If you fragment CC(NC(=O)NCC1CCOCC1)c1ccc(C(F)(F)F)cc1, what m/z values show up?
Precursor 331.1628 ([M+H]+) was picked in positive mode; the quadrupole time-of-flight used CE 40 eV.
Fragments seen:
[173.058,35%]
[153.052,22%]
[133.046,15%]
[116.108,7%]
[99.081,100%]
[81.071,11%]
[79.055,3%]
[69.071,2%]
